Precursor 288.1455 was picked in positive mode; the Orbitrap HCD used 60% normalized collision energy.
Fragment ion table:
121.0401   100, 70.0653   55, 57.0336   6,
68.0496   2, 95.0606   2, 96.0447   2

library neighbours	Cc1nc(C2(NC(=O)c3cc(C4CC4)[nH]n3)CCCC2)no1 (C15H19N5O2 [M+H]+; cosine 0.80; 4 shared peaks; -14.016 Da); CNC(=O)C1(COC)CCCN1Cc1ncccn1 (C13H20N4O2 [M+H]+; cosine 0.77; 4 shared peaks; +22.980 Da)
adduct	[M+H]+
neutral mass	287.1382
candidate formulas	C14H17N5O2 (0.0 ppm), C9H18ClN9 (+3.0 ppm), C8H23Cl2N7 (-3.4 ppm); 10 CHNOPSFCl formulas within 5 ppm
formula	C14H17N5O2
fragments	121.0401 C6H5N2O+, 70.0653 C4H8N+
diagnostic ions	70.0653 = pyrrolinium (proline/pyrrolidine immonium)
smiles	CCc1nc(C2CCCN2C(=O)Nc2ccncc2)no1
